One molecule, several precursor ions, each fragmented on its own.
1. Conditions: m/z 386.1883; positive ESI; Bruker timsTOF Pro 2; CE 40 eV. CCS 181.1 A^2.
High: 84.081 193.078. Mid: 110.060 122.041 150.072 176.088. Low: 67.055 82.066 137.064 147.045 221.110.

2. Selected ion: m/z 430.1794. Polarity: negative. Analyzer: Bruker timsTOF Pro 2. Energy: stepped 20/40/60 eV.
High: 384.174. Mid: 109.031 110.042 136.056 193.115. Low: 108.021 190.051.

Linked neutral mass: 385.1810 from 386.1883 as [M+H]+; 385.1812 from 430.1794 as [M+HCOO]-
Formula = C21H24FN3O3
Fragments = from the [M+H]+ precursor, 193.078 C10H10FN2O+; 176.088 C11H11FN+; 150.072 C9H9FN+; 110.060 C6H8NO+; 84.081 C5H10N+
Smiles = O=C(NCC1COc2ccccc2O1)N1CCC(Nc2ccc(F)cc2)CC1
Name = N-[(2,3-dihydro-1,4-benzodioxin-2-yl)methyl]-4-[(4-fluorophenyl)amino]piperidine-1-carboxamide
